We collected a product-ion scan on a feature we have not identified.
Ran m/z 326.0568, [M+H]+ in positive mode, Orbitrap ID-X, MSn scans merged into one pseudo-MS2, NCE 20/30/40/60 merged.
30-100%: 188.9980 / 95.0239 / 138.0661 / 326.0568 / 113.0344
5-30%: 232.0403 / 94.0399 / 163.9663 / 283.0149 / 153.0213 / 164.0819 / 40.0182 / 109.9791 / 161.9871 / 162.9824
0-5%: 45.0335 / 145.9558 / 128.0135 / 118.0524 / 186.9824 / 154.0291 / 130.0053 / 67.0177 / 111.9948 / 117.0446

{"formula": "C13H13Cl2N5O", "smiles": "O=C(c1ccn[nH]1)N1CCN(c2ncc(Cl)cc2Cl)CC1"}
